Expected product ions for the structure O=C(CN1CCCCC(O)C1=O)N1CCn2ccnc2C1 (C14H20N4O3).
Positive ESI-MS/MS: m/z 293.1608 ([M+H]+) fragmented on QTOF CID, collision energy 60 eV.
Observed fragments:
67.055	202	C5H7+
70.066	676	C4H8N+
85.065	984	C5H9O+
95.061	215	C5H7N2+
96.081	371	C6H10N+
114.092	999	C6H12NO+
122.072	480	C6H8N3+
124.087	719	C6H10N3+
Collision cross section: 163.2
